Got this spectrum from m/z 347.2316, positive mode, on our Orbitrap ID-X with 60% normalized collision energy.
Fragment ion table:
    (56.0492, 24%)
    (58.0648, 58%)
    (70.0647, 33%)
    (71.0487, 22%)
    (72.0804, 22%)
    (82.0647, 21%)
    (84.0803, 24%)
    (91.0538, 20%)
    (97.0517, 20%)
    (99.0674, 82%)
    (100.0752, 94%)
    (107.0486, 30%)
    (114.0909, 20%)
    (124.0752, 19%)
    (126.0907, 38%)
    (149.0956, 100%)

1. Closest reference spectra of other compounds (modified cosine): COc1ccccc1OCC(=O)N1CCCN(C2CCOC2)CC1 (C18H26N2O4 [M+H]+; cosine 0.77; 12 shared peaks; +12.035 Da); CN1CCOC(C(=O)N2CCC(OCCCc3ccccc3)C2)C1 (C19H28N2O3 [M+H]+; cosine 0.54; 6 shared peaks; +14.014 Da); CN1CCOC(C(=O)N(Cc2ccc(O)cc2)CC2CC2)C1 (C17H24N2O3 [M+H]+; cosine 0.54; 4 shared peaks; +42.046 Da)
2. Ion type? [M+H]+
3. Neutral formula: C20H30N2O3
4. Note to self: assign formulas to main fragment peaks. 149.0956 C10H13O+; 126.0907 C7H12NO+; 107.0486 C7H7O+; 100.0752 C5H10NO+; 99.0674 C5H9NO+; 70.0647 C4H8N+; 58.0648 C3H8N+; 56.0492 C3H6N+
5. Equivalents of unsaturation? 7
6. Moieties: amide, tertiary amine, benzene ring
7. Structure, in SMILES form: CC(C)c1ccc(OCC(=O)N2CCCN(C3CCOC3)CC2)cc1
